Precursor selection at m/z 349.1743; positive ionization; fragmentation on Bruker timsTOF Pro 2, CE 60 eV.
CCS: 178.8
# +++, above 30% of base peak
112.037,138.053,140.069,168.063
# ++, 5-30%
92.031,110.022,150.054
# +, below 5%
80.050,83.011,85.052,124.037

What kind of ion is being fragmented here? [M+H]+. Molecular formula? C16H23F3N2O3. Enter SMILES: O=C(NC1C2CCOC2C12CCC2)C1COCCN1CC(F)(F)F.
